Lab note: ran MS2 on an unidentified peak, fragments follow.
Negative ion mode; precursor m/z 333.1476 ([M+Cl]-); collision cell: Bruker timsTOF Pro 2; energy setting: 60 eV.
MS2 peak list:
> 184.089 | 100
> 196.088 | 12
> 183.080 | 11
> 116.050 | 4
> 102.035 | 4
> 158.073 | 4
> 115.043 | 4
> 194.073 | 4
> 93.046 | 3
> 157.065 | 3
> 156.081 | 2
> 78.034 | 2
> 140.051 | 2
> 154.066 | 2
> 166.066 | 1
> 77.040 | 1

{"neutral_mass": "298.1794", "formula": "C17H22N4O", "rdbe": "9", "groups": "amide, tertiary amine, benzene ring, pyridine, piperazine", "smiles": "O=C(N)C(CC)N1CCN(c2ccnc3ccccc23)CC1"}
